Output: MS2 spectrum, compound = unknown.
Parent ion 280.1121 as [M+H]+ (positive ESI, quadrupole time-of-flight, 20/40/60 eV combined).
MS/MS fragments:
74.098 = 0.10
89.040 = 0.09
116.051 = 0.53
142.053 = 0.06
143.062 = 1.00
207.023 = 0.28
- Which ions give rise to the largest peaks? 207.023 C9H7N2O2S+, 143.062 C9H7N2+, 74.098 C4H12N+
- What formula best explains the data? C13H17N3O2S
- Which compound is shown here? diethyl[(quinolin-8-yl)sulfamoyl]amine
- Resolved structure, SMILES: CCN(CC)S(=O)(=O)Nc1cccc2cccnc12
